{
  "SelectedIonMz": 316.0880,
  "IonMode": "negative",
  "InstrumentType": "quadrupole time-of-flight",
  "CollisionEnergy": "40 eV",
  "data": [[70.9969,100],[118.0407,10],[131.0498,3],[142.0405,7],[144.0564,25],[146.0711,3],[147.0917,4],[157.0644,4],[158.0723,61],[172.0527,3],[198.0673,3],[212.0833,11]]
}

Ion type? [M-H]-. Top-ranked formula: C14H15N5O2S. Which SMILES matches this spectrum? c1cc2c(cn1)N(C(=O)c1snnc1C)CC(C)(C)C(=O)N2.
